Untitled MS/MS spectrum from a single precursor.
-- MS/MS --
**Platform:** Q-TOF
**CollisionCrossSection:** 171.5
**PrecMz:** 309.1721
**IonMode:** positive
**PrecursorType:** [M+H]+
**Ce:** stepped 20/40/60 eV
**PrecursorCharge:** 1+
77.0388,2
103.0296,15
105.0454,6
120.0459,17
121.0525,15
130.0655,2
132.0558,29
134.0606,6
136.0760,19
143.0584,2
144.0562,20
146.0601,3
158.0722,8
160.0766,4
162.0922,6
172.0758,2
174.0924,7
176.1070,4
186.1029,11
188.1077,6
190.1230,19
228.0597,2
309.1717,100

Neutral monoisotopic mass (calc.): 308.1637. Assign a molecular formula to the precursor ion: C18H21N4O+. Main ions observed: 190.1230 C12H16NO+, 186.1029 C11H12N3+, 158.0722 C9H8N3+, 144.0562 C8H6N3+, 136.0760 C8H10NO+, 132.0558 C7H6N3+, 120.0459 C7H6NO+, 103.0296 C6H3N2+. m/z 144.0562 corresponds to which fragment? C8H6N3+. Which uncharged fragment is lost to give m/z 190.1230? C6H5N3. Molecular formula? C18H20N4O. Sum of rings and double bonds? 11. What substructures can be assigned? methoxy, aniline nitrogen, nitrile, benzene ring, pyridine, pyrrolidine. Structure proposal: COc1ccccc1N1CCC(CNc2cc(C#N)ccn2)C1.
